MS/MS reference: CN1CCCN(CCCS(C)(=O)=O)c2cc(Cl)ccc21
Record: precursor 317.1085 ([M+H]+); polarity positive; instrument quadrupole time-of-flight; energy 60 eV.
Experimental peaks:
mz:167.0377 ab:100
mz:164.0268 ab:17
mz:181.0534 ab:10
mz:178.0426 ab:9
mz:153.0217 ab:5
mz:196.0766 ab:4
mz:146.0842 ab:4
mz:132.0685 ab:4
mz:131.0726 ab:4
mz:126.0114 ab:3
mz:195.0683 ab:3
mz:147.0916 ab:3
mz:130.0661 ab:3
mz:131.0608 ab:3
mz:159.0922 ab:2
mz:166.0418 ab:2
CCS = 165.5
